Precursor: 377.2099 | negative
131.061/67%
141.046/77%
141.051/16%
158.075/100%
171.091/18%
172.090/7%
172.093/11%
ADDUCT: [M-H]-
NEUTRAL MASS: 378.2168
CANDIDATE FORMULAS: C23H29F3O (+0.3 ppm), C21H26N6O (+1.0 ppm), C22H31FO4 (-9.2 ppm), C19H33F2O3P (+9.6 ppm); 47 CHNOPSFCl formulas within 10 ppm
FORMULA: C21H26N6O
FRAGMENTS: 171.091 C11H11N2-; 141.046 C9H5N2-; 131.061 C8H7N2-
SMILES: Cc1nn(C)c(C)c1C1C(CNc2ncnc3c(C)cccc23)CC(=O)N1C
INSTRUMENT: Bruker timsTOF Pro 2
COLLISION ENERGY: 60 eV
CCS: 193.1
